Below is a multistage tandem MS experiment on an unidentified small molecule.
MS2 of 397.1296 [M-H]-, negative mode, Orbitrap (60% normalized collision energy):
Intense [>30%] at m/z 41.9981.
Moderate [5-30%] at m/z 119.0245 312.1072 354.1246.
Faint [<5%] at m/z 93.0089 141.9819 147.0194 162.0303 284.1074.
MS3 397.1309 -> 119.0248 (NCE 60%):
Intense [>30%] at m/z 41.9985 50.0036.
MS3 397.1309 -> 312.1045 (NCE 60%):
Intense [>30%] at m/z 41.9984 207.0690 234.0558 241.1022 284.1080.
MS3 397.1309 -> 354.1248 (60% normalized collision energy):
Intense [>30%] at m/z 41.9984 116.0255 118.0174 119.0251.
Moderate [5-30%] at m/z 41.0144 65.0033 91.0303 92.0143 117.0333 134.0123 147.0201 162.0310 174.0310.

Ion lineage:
C23H17N4O3- -(CHNO)-> C22H16N3O2-
Q: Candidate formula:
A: C23H18N4O3
Q: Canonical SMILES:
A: [nH]1c(=O)[nH]c(=O)c2cc(C(=O)N3Cc4ccccc4C(c4ccccc4)C3)cnc12
